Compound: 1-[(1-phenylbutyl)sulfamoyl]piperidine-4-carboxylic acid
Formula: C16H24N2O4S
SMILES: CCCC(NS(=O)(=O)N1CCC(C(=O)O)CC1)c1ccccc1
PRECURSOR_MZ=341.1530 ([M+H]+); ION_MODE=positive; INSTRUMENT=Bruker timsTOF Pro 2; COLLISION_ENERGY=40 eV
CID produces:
84.081 Th, 11 C5H10N+
91.055 Th, 100 C7H7+
112.077 Th, 16 C6H10NO+
130.087 Th, 7 C6H12NO2+
163.054 Th, 17
164.038 Th, 45 C5H10NO3S+
191.049 Th, 3
209.060 Th, 8
CCS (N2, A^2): 174.2
